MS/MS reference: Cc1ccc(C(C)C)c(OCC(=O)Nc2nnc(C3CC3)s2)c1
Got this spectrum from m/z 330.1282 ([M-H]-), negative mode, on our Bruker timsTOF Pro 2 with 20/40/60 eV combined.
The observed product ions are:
BEGIN PEAKS
(112.983 21)
(140.029 32)
(141.013 46)
(149.097 439)
(157.078 29)
(158.085 45)
(173.109 243)
(231.115 417)
(272.123 79)
(330.129 999)
END PEAKS
CCS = 190.9
